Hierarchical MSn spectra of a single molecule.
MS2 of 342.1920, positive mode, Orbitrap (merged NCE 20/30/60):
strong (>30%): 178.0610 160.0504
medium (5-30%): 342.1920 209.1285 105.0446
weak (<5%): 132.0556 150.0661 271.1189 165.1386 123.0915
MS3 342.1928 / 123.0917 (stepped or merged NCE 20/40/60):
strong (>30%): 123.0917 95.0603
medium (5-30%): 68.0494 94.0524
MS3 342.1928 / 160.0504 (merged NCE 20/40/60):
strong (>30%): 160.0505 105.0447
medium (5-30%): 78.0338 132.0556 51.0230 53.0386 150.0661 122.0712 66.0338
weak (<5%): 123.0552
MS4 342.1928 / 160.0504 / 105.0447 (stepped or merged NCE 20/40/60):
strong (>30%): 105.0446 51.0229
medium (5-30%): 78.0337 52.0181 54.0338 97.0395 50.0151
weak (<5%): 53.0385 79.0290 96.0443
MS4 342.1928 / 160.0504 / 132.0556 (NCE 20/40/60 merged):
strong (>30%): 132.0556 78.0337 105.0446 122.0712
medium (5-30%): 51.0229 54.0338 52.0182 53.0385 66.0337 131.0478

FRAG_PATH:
C18H24N5O2+, minus C11H13N3O2 gives C7H11N2+
C18H24N5O2+, minus C10H18N2O gives C8H6N3O+, minus C2HNO gives C6H5N2+
C18H24N5O2+, minus C10H18N2O gives C8H6N3O+, minus CO gives C7H6N3+
ADDUCT: [M+H]+
FORMULA: C18H23N5O2
SMILES: Cc1ccn2ncc(C(=O)N3CCCC(C(=O)NCC4CC4)C3)c2n1
